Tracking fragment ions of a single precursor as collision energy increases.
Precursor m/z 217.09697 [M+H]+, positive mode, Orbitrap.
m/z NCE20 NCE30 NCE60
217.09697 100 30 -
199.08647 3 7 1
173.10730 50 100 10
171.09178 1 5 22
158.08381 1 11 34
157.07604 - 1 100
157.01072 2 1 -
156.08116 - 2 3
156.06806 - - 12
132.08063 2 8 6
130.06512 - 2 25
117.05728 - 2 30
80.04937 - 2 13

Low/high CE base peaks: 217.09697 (C12H13N2O2+) / 157.07604 (C10H9N2+).
{"fragments": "173.10730 C11H13N2+, 171.09178 C11H11N2+, 158.08381 C10H10N2+, 157.07604 C10H9N2+, 156.06806 C10H8N2+, 80.04937 C5H6N+", "formula": "C12H12N2O2", "smiles": "Cc1cc(C(=O)O)c(C)n1-c1cccnc1"}
